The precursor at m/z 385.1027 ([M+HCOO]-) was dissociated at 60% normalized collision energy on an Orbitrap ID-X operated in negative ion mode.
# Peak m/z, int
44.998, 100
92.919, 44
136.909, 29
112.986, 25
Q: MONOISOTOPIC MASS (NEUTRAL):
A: 340.1046
Q: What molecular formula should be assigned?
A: C19H17FN2OS
